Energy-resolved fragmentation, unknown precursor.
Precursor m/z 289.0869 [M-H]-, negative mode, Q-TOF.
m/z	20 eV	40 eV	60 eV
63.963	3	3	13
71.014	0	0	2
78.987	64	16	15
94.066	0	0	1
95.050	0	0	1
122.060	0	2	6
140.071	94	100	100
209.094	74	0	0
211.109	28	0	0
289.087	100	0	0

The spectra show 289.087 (C11H17N2O5S-) as the strongest signal at low energy, with 140.071 (C7H10NO2-) taking its place at high energy.
fragments: 211.109 C10H15N2O3-, 209.094 C10H13N2O3-, 140.071 C7H10NO2-, 78.987 CH3O2S-, 63.963 O2S-
formula: C11H18N2O5S
smiles: CN(CC(=O)N1C2CCC1C(C(=O)O)C2)S(C)(=O)=O
